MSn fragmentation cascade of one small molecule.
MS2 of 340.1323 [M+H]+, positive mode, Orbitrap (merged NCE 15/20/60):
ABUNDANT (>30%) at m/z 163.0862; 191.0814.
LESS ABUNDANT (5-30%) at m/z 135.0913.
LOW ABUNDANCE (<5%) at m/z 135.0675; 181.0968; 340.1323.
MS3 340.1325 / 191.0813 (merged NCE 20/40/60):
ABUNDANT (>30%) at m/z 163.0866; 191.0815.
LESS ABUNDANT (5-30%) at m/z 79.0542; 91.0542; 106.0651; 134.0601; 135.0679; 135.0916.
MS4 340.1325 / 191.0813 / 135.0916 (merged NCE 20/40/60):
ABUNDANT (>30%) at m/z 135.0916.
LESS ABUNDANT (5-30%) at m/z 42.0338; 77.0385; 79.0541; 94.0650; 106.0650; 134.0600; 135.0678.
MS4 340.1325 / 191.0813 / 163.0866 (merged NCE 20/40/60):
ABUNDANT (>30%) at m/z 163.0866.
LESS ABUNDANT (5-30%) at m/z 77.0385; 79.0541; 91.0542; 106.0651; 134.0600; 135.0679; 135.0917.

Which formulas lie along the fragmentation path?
C15H22N3O4S+, minus C5H11NO2S gives C10H11N2O2+, minus C2O2 gives C8H11N2+
C15H22N3O4S+, minus C5H11NO2S gives C10H11N2O2+, minus CO gives C9H11N2O+
1. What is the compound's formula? C15H21N3O4S
2. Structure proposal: CSCCC(NC(=O)Cn1nc2c(cc1=O)CCCC2)C(=O)O
